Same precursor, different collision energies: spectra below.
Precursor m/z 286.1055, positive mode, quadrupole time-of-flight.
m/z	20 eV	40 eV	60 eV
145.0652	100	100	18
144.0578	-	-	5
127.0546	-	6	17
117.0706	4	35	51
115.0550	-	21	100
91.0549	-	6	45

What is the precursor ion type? [M+H]+
Which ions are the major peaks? 145.0652 C10H9O+; 127.0546 C10H7+
Composition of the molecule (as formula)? C14H14F3NO2
Structural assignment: CC(c1cc2ccccc2o1)N(C)C(=O)CC(F)(F)F
